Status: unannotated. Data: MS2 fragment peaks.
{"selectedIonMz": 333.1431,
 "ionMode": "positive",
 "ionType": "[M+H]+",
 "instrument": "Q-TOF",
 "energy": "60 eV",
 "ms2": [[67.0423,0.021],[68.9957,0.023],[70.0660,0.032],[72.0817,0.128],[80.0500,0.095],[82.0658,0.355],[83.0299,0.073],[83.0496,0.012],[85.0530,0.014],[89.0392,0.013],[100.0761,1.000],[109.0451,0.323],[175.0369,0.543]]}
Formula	C15H19F3N2O3
Smiles	CC1OCCNC1C(=O)N(C)Cc1cccc(OC(F)(F)F)c1
